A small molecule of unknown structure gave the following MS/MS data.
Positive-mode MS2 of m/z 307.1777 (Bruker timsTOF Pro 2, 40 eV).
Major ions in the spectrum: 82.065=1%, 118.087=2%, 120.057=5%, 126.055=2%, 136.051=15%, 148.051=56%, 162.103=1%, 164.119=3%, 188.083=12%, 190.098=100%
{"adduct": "[M+H]+", "formula": "C15H22N4O3", "smiles": "O=C(Nc1cccnc1N1CCCC1)N1CC(O)CC1CO"}
